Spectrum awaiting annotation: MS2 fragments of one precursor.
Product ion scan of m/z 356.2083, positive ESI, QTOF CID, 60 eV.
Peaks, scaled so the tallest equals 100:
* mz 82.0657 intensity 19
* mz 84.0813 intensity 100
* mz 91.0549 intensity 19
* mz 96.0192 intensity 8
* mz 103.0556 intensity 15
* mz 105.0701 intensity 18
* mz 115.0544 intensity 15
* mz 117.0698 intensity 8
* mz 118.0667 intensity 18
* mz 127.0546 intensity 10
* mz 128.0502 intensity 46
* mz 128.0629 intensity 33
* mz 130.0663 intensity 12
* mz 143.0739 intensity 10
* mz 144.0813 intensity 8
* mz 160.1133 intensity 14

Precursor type [M+H]+; M(neutral) = 356.2083 - 1.0073 = 355.2010 Da.
Formula: C19H25N5O2, +0.6 ppm, RDBE 10 (one of 32 candidates at 10 ppm).
Observed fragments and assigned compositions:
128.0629 C10H8+, loss of C9H18N5O2
128.0502 C9H6N+, loss of C10H20N4O2
91.0549 C7H7+, loss of C12H19N5O2; benzyl/tropylium
84.0813 C5H10N+, loss of C14H16N4O2; tetrahydropyridinium (piperidine type)
82.0657 C5H8N+, loss of C14H18N4O2
Solution: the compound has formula C19H25N5O2 and SMILES CC1CN(C(=O)c2cn(C3CCNCC3)nn2)CC(c2ccccc2)O1.
